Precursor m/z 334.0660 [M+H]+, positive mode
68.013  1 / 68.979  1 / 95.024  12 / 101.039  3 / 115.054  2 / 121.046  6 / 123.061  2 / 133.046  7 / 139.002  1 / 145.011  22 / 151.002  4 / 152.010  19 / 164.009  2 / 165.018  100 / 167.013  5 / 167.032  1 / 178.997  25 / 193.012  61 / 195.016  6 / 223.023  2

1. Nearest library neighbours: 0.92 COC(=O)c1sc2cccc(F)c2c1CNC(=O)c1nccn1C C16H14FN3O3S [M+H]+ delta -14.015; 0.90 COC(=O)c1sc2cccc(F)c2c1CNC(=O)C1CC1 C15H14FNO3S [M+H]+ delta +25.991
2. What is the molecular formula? C15H12FN3O3S
3. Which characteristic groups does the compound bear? ester, amide, methoxy, benzene ring, thiophene, imidazole, aryl fluoride
4. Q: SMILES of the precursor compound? COC(=O)c1sc2cccc(F)c2c1CNC(=O)c1cnc[nH]1
5. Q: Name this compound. methyl 4-fluoro-3-{[(1H-imidazol-5-yl)formamido]methyl}-1-benzothiophene-2-carboxylate
6. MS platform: Bruker timsTOF Pro 2
7. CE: 60 eV
8. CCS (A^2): 169.1
